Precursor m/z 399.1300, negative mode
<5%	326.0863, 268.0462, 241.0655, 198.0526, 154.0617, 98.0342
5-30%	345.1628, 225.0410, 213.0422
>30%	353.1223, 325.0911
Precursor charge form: [M+HCOO]-
Possible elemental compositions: C16H17F3N4O2 (+4.1 ppm), C19H14N8 (-6.6 ppm), C13H24ClFN4O2S (+7.2 ppm), C9H14F4N10O (+8.4 ppm), C19H24F2S2 (+8.6 ppm); 79 CHNOPSFCl formulas within 10 ppm
Which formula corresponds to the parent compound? C16H17F3N4O2
Formula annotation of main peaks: 353.1223 C16H16F3N4O2-; 98.0342 C3H4N3O-
What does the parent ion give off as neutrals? CH2O2 (formic acid from the adduct) to 353.1223
Rings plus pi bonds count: 9
Which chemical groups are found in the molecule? amide, benzene ring, trifluoromethyl
Compound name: 2-(4-methyl-5-oxo-4,5-dihydro-1H-1,2,4-triazol-1-yl)-N-{1-[3-(trifluoromethyl)phenyl]cyclobutyl}acetamide
SMILES: Cn1cnn(CC(=O)NC2(c3cccc(C(F)(F)F)c3)CCC2)c1=O
MS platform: Bruker timsTOF Pro 2
Energy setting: stepped 20/40/60 eV
Collision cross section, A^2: 186.9
